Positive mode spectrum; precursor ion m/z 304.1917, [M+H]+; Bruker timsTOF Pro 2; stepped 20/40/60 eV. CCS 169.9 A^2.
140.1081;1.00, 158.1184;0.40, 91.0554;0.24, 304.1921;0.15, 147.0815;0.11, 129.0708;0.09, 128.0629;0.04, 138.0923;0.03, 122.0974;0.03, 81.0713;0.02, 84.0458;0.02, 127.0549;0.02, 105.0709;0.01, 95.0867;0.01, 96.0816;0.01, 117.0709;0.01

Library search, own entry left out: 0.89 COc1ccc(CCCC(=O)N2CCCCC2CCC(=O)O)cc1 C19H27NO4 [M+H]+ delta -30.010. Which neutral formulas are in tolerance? C18H25NO3 (+3.2 ppm), C16H22FN5 (-4.9 ppm), C13H25F4NO2 (+7.5 ppm); 12 CHNOPSFCl formulas within 10 ppm. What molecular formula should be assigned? C18H25NO3. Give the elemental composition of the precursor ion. C18H26NO3+. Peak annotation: 158.1184 C8H16NO2+; 147.0815 C10H11O+; 140.1081 C8H14NO+; 129.0708 C10H9+; 128.0629 C10H8+; 91.0554 C7H7+. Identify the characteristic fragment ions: 91.0554 = benzyl/tropylium. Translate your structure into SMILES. O=C(O)CCC1CCCCN1C(=O)CCCc1ccccc1.
